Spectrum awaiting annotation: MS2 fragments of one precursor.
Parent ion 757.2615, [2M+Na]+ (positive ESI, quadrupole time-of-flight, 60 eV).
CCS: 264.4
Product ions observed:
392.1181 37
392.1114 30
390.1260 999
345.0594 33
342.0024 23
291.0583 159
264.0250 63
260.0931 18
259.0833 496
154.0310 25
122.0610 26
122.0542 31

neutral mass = 367.1354
precursor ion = C40H42N6NaO4S2+
formula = C20H21N3O2S
rdbe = 12
groups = amide, thioether, benzene ring, pyrimidine
smiles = Cc1ccc(-n2c(SC(C)C(=O)N(C)C)nc3ccccc3c2=O)cc1
